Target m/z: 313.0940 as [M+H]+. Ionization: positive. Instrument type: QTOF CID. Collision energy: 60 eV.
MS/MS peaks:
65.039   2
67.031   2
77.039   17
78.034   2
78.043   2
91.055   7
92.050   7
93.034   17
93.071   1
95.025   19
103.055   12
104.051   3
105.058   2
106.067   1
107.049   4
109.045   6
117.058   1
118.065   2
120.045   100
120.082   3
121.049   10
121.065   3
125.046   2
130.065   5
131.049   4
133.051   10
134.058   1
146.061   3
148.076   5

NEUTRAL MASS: 312.0859
PRECURSOR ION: C15H13N4O4+
FRAGMENTS: 148.076 C9H10NO+; 130.065 C9H8N+; 120.045 C7H6NO+; 103.055 C8H7+; 93.034 C6H5O+; 92.050 C6H6N+; 91.055 C7H7+; 77.039 C6H5+
DIAGNOSTIC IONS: 77.039 = phenyl
FORMULA: C15H12N4O4
RDBE: 12
GROUPS: lactam, benzene ring
SMILES: c1(-c2cocn2)noc(CN2C(=O)C(C)Oc3ccccc32)n1
NAME: 2-methyl-4-{[3-(1,3-oxazol-4-yl)-1,2,4-oxadiazol-5-yl]methyl}-3,4-dihydro-2H-1,4-benzoxazin-3-one
